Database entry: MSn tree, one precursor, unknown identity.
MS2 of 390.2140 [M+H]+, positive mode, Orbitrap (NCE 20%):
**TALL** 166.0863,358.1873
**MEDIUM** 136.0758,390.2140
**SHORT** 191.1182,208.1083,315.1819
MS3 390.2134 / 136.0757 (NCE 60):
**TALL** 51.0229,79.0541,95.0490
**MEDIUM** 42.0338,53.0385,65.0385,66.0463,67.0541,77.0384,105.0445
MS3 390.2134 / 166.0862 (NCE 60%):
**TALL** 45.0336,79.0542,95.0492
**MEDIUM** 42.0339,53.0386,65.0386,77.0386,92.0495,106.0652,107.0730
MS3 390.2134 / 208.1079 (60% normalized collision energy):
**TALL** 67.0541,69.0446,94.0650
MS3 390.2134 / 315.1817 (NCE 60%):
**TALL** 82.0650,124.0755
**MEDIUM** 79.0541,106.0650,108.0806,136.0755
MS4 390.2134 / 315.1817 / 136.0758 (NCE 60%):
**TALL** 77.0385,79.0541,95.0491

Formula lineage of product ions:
C19H28N5O4+, minus C11H18N4O3 gives C8H10NO+
C19H28N5O4+, minus C10H16N4O2 gives C9H12NO2+
C19H28N5O4+, minus C9H14N2O2 gives C10H14N3O2+
Which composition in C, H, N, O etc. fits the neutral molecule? C19H27N5O4
Can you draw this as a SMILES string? COCc1cnc(OC)c(CNC2CCN(c3cc(=O)n(C)c(=O)n3C)C2)c1
